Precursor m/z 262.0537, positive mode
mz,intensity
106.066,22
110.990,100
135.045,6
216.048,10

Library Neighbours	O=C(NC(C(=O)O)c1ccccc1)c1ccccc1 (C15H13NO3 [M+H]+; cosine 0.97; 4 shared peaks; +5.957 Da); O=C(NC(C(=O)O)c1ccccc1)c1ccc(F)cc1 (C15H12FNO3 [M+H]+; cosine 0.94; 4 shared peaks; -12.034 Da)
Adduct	[M+H]+
Formula	C13H11NO3S
Precursor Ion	C13H12NO3S+
Fragments	216.048 C12H10NOS+; 135.045 C8H7O2+; 110.990 C5H3OS+; 106.066 C7H8N+
Smiles	s1cccc1C(=O)NC(C(=O)O)c1ccccc1
Instrument	Bruker timsTOF Pro 2
Collision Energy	20 eV
Ccs	225.2
